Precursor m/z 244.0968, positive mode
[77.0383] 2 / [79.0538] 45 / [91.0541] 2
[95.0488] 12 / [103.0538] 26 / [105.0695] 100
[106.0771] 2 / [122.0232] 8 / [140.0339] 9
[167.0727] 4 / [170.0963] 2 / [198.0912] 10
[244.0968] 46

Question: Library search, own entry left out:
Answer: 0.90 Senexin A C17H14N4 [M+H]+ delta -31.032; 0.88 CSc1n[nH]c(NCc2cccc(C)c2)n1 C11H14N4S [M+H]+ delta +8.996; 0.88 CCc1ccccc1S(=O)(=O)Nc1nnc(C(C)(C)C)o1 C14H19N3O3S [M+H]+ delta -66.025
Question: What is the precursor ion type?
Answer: [M+H]+
Question: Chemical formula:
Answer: C14H13NO3
Question: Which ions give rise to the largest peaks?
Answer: 198.0912 C13H12NO+, 105.0695 C8H9+, 103.0538 C8H7+
Question: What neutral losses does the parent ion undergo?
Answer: CH2O2 (formic acid (or H2O + CO)) to 198.0912
Question: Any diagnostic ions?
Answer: 77.0383 = phenyl
Question: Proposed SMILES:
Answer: Cc1ccc(-n2cc(C(=O)O)ccc2=O)cc1C
Question: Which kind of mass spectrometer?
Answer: Orbitrap ID-X
Question: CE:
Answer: NCE 45
